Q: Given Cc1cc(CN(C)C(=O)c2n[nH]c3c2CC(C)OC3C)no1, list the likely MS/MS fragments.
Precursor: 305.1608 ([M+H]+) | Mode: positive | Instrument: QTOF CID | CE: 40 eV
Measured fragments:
67.018 60 C4H3O+
77.039 34
127.087 85 C6H11N2O+
135.056 999 C7H7N2O+
161.072 74 C9H9N2O+
179.082 854 C9H11N2O2+
Collision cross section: 173.8
